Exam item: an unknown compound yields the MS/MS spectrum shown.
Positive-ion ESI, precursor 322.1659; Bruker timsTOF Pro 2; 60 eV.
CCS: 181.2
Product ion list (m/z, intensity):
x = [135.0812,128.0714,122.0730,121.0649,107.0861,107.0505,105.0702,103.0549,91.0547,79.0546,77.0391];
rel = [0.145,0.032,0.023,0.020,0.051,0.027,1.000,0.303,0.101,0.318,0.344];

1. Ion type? [M+H]+
2. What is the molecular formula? C17H23NO5
3. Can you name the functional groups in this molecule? carboxylic acid, amide, benzene ring
4. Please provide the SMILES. C(=O)(O)CN(C(=O)COc1ccc(C)cc1C)C1CCOCC1
